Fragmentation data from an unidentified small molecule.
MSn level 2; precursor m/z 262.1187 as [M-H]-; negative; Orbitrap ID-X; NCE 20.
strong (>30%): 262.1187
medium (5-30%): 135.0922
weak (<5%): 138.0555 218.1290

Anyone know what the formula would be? C13H17N3O3. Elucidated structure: Cc1c(C2C(C(=O)O)CC(=O)N2C2CC2)cnn1C.
